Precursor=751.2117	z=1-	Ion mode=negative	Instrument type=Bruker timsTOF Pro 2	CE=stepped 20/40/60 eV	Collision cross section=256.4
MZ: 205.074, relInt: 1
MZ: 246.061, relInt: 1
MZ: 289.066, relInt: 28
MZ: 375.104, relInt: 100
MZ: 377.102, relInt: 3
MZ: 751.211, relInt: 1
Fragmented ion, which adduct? [2M-H]-
What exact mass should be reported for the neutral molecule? 376.1093
Which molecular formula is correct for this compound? C18H20N2O5S
Which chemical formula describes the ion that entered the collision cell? C36H39N4O10S2-
